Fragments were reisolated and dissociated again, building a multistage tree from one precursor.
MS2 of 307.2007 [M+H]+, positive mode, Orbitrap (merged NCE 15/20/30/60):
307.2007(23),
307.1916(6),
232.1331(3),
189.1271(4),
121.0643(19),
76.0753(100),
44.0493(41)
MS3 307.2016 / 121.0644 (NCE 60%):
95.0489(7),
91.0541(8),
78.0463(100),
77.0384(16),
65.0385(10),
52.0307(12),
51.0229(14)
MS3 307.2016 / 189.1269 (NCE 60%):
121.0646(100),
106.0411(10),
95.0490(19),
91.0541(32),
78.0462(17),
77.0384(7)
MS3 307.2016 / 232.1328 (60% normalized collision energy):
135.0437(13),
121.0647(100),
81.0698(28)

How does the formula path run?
C17H27N2O3+, minus C9H18N2O2 gives C8H9O+
C17H27N2O3+, minus C4H10N2O2 gives C13H17O+
C17H27N2O3+, minus C3H9NO gives C14H18NO2+
Formula: C17H26N2O3
Smiles: COCCNC(=O)NCC1(c2ccc(OC)cc2)CCCC1
